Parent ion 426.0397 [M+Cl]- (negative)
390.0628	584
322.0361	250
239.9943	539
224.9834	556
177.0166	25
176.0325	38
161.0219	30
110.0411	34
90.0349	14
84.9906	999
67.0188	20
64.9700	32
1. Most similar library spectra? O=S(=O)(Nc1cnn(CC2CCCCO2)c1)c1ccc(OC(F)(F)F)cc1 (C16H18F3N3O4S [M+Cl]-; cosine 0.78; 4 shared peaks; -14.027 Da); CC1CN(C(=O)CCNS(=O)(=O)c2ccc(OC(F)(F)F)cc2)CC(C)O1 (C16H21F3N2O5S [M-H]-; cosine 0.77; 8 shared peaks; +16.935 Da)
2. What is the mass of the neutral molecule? 391.0701
3. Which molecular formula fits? C16H16F3NO5S
4. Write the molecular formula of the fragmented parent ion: C16H16ClF3NO5S-
5. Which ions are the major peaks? 390.0628 C16H15F3NO5S-, 322.0361 C12H11F3NO4S-, 239.9943 C7H5F3NO3S-, 224.9834 C7H4F3O3S-, 84.9906 CF3O-, 64.9700 HO2S-
6. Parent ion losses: ClH (hydrogen chloride) to 390.0628
7. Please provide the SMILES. O=S(=O)(NCC(O)(c1ccco1)C1CC1)c1ccc(OC(F)(F)F)cc1
8. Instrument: Orbitrap ID-X, MSn scans merged into one pseudo-MS2
9. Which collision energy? NCE 15/20/40/60 merged
